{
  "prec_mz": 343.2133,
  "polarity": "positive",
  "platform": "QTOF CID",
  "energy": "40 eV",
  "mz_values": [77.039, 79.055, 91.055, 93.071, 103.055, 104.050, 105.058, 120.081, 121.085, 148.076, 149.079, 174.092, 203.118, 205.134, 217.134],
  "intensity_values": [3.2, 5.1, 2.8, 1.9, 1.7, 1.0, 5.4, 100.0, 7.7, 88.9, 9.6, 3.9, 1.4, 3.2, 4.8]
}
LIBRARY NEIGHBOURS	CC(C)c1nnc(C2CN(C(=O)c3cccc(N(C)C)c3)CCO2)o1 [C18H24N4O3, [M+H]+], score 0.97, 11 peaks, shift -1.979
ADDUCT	[M+H]+
FORMULA	C19H26N4O2
FRAGMENTS	148.076 C9H10NO+; 120.081 C8H10N+; 105.058 C7H7N+
RDBE	9
SMILES	Cc1cc(CN2CCCN(C(=O)c3cccc(N(C)C)c3)CC2)no1
NAME	N,N-dimethyl-3-{4-[(5-methyl-1,2-oxazol-3-yl)methyl]-1,4-diazepane-1-carbonyl}aniline
